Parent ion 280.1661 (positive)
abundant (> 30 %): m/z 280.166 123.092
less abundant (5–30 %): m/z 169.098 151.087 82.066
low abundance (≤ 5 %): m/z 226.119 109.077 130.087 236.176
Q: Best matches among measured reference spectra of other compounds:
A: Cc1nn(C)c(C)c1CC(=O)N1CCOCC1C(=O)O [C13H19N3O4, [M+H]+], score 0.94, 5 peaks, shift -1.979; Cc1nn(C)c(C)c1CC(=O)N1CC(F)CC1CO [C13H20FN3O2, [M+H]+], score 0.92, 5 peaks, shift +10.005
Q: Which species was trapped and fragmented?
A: [M+H]+
Q: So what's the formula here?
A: C14H21N3O3
Q: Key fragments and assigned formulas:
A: 151.087 C8H11N2O+; 123.092 C7H11N2+; 82.066 C5H8N+
Q: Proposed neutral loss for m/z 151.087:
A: C6H11NO2
Q: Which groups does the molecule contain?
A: carboxylic acid, amide, pyrazole
Q: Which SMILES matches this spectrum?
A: Cn1nc(C)c(CC(=O)N(CC(=O)O)CC2CC2)c1C
Q: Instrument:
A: Bruker timsTOF Pro 2
Q: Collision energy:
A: 20/40/60 eV combined
Q: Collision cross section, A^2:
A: 167.9
